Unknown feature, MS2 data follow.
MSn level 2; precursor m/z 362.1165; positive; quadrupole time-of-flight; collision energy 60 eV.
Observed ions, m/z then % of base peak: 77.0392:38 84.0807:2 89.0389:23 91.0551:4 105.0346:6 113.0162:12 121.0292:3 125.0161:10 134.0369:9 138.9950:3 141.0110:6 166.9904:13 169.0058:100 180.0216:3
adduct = [M+H]+
formula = C19H20ClNO4
smiles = CCN(Cc1c(Cl)cccc1C(=O)O)CC1COc2ccccc2O1
name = 3-chloro-2-({[(2,3-dihydro-1,4-benzodioxin-2-yl)methyl](ethyl)amino}methyl)benzoic acid
